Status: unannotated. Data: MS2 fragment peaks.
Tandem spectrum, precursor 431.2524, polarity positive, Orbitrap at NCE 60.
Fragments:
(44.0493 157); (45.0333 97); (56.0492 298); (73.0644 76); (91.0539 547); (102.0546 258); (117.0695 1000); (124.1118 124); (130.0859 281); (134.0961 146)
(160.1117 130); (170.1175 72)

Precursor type [M+H]+; M(neutral) = 431.2524 - 1.0073 = 430.2451 Da.
Of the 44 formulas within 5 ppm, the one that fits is C24H34N2O5 (-3.8 ppm, RDBE 9).
Going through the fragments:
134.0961 C9H12N+, loss of C15H23NO5
130.0859 C6H12NO2+, loss of C18H23NO3
117.0695 C9H9+, loss of C15H26N2O5
102.0546 C4H8NO2+, loss of C20H27NO3
91.0539 C7H7+, loss of C17H28N2O5; benzyl/tropylium
56.0492 C3H6N+, loss of C21H29NO5
44.0493 C2H6N+, loss of C22H29NO5
Matched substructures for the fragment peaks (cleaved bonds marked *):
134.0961 *NC(*)CCc1ccccc1
117.0695 *C(*)CCc1ccccc1
102.0546 *NC(*)C(=O)OCC
91.0539 *Cc1ccccc1
Matched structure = trandolapril, C24H34N2O5, CCOC(=O)C(CCc1ccccc1)NC(C)C(=O)N1C(C(=O)O)CC2CCCCC21
Which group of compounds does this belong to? Amino acids, peptides, and analogues
